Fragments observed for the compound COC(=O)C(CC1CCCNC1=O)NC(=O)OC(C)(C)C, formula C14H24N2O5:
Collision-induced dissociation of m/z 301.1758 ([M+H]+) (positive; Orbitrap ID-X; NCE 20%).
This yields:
m/z	Abund %
141.1021	6
184.0968	63
201.1232	100
